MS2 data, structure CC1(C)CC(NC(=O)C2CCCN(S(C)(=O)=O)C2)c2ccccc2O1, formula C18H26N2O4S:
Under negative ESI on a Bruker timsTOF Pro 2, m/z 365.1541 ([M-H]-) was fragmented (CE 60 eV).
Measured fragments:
> 93.0344 (I=37) <C6H5O->
> 93.9965 (I=4) <CH4NO2S->
> 118.0304 (I=67) <C7H4NO->
> 120.0459 (I=100) <C7H6NO->
> 127.0871 (I=3) <C6H11N2O->
> 159.0817 (I=4) <C11H11O->
> 231.1160 (I=5) <C10H19N2O2S->
CCS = 188.3
